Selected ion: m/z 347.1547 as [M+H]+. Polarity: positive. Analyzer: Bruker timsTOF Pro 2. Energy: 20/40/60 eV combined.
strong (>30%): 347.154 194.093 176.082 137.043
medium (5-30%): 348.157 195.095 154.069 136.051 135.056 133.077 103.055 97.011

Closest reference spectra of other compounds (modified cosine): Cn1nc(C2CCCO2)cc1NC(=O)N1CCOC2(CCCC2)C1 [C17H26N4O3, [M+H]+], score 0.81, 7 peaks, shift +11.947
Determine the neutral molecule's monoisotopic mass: 346.1463
Give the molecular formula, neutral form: C17H22N4O2S
Q: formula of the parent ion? C17H23N4O2S+
What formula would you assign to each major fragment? 194.093 C9H12N3O2+; 176.082 C9H10N3O+; 154.069 C8H12NS+; 137.043 C8H9S+; 136.051 C6H6N3O+; 135.056 C7H7N2O+; 133.077 C8H9N2+; 97.011 C5H5S+
What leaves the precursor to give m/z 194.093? C8H11NS
Detected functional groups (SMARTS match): urea, pyrrolidine, thiophene, pyrazole
Compound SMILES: C(=O)(Nc1cc(C2CCCO2)nn1C)N1CCCC1c1cccs1
What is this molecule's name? N-[1-methyl-3-(oxolan-2-yl)-1H-pyrazol-5-yl]-2-(thiophen-2-yl)pyrrolidine-1-carboxamide
